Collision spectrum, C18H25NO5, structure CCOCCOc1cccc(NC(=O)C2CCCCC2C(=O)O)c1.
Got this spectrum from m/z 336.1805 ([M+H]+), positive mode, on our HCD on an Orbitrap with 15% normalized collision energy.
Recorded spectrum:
110.0599:3[C6H8NO+] 155.0701:7[C8H11O3+] 182.1174:100[C10H16NO2+] 318.1697:73[C18H24NO4+] 336.1793:11[C18H26NO5+]
